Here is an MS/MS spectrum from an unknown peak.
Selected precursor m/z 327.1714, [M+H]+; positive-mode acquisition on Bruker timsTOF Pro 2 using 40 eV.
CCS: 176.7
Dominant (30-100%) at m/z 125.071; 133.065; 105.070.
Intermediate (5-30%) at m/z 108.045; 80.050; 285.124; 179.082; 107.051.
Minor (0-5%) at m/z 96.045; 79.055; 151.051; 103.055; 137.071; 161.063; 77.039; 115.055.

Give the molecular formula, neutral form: C19H22N2O3
Which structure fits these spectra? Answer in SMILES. CCCOc1cc(CNC(=O)C2COc3ccccc3C2)ccn1
